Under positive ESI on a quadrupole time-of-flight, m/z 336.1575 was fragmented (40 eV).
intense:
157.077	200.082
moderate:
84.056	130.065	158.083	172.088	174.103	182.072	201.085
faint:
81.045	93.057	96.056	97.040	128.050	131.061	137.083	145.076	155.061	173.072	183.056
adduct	[M+H]+
neutral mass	335.1495
precursor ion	C17H18N7O+
fragments	200.082 C11H10N3O+, 157.077 C10H9N2+, 84.056 C3H6N3+
formula	C17H17N7O
rdbe	13
smiles	Cc1nn(-c2ccccc2)cc1NC(=O)Nc1ccn(CCC#N)n1
